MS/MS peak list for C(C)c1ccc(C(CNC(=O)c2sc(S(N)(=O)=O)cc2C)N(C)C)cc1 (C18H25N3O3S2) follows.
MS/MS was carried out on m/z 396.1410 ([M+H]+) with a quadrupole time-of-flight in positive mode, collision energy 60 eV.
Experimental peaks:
MID	138.9854, 140.9469 [C5HOS2+], 157.9497, 158.9572 [C5H3O2S2+]
HIGH	94.9951 [C5H3S+], 122.9904 [C6H3OS+], 186.9525 [C6H3O3S2+], 203.9792 [C6H6NO3S2+]
